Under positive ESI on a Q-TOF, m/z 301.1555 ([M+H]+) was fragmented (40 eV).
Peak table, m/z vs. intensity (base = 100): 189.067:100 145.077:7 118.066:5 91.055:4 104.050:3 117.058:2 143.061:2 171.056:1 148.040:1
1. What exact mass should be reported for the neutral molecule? 300.1474
2. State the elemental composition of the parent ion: C17H21N2O3+
3. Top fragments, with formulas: 189.067 C10H9N2O2+; 145.077 C9H9N2+; 91.055 C7H7+
4. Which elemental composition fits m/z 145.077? C9H9N2+
5. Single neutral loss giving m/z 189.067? C7H12O
6. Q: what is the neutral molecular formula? C17H20N2O3
7. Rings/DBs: 9
8. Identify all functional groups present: ester, methoxy, benzene ring, imidazole
9. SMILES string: n1ccn(-c2ccc(C(=O)OC3CCC(OC)CC3)cc2)c1
